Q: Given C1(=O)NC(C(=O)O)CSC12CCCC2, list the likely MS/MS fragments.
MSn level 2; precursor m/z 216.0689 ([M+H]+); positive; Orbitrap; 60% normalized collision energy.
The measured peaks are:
42.034: 13 = C2H4N+, 55.018: 25 = C3H3O+, 58.995: 84 = C2H3S+, 65.038: 100 = C5H5+, 67.054: 62 = C5H7+, 73.028: 10 = C3H5O2+, 84.080: 74 = C5H10N+, 86.005: 12 = C3H4NS+, 86.990: 10 = C3H3OS+, 88.039: 11 = C3H6NO2+, 91.054: 14, 95.049: 8 = C6H7O+, 97.010: 22 = C5H5S+, 99.026: 92 = C5H7S+, 124.075: 27 = C7H10NO+, 125.042: 19 = C7H9S+
